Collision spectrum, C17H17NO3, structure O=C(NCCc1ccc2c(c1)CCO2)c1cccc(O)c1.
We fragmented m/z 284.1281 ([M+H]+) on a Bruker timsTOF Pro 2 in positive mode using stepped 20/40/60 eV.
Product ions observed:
**abundant (> 30 %)** 121.0296	147.0817
**less abundant (5–30 %)** 91.0558	93.0346	107.0505	119.0867	128.0629	132.0580	284.1292
**low abundance (≤ 5 %)** 117.0709	127.0552	129.0702
